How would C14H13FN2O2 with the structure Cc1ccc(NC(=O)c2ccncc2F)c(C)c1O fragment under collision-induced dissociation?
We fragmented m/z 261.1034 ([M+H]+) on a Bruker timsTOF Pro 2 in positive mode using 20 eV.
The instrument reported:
+++, >30%: 241.098 [C14H13N2O2+], 261.104 [C14H14FN2O2+]. ++, 5-30%: 98.041 [C5H5FN+], 213.103 [C13H13N2O+], 226.075 [C13H10N2O2+], 243.097.
